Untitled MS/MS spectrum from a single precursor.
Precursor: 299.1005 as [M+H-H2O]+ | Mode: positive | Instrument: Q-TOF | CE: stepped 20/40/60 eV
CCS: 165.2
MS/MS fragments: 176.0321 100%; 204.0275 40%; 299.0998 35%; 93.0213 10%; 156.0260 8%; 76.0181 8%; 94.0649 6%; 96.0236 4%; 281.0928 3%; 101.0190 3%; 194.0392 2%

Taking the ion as [M+H-H2O]+, the neutral mass is 299.1005 + 17.0033 = 316.1038 Da.
Of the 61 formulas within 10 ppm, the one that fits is C14H15F3N2O3 (+1.0 ppm, RDBE 7).
Fragments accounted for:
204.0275 C8H5F3NO2+, loss of C6H9N
176.0321 C7H5F3NO+, loss of C7H9NO
156.0260 C7H4F2NO+, loss of C7H10FNO
94.0649 C6H8N+, loss of C8H6F3NO2
93.0213 C5H3NO+, loss of C9H11F3NO
76.0181 C5H2N+, loss of C9H12F3NO2
It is 5-[5-(2,2,2-trifluoroethoxy)pyridine-2-carbonyl]-5-azaspiro[2.4]heptan-7-ol, C14H15F3N2O3; SMILES string C(Oc1ccc(C(=O)N2CC(O)C3(CC3)C2)nc1)C(F)(F)F.
